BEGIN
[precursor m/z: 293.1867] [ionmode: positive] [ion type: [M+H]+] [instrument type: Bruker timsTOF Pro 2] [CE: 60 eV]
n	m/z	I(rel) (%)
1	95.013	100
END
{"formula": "C16H24N2O3", "groups": "amide, furan, long alkyl chain", "name": "N-cyclooctyl-2-[(furan-3-yl)formamido]propanamide", "smiles": "C1(NC(=O)C(C)NC(=O)c2ccoc2)CCCCCCC1"}
